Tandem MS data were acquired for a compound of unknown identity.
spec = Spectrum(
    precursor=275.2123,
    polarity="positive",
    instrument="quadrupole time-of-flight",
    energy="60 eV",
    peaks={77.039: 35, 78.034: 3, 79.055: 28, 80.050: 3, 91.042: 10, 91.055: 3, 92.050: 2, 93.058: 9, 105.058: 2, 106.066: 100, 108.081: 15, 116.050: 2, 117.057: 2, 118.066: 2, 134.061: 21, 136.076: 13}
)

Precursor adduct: [M+H]+. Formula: C17H26N2O. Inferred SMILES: CCC1(CC)CCCN(C(=O)c2ccc(C)nc2C)C1.
